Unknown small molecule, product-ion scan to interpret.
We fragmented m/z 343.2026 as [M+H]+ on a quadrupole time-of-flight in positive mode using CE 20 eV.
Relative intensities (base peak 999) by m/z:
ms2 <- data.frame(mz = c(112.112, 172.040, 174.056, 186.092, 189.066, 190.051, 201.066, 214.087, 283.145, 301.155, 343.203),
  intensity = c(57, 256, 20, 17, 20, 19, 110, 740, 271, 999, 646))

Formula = C20H26N2O3
Smiles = c1(OCCC)nc2ccccc2cc1C(=O)N1CCC(O)C(C)(C)C1
